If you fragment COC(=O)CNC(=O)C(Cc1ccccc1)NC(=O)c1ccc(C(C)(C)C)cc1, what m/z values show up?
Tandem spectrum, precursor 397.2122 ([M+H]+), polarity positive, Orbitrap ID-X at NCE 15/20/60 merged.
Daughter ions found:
abundant, above 30% of base peak: 161.0961 [C11H13O+], 308.1645 [C20H22NO2+], 280.1695 [C19H22NO+]
low abundance, below 5%: 146.0726 [C10H10O+], 105.0696 [C8H9+]
